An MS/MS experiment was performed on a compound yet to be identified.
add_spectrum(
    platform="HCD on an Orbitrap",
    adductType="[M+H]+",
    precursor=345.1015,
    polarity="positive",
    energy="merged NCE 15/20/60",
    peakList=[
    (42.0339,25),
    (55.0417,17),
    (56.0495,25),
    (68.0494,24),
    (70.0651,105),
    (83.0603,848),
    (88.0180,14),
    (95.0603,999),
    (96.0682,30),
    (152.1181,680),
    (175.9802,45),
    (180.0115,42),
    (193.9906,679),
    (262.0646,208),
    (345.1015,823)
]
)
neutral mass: 344.0943
precursor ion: C16H17N4O3S+
fragments: 193.9906 C8H4NO3S+; 152.1181 C8H14N3+; 95.0603 C5H7N2+; 83.0603 C4H7N2+; 70.0651 C4H8N+
formula: C16H16N4O3S
smiles: Cn1nccc1CN(C(=O)c1cc2scc(C(=O)O)c2[nH]1)C1CC1
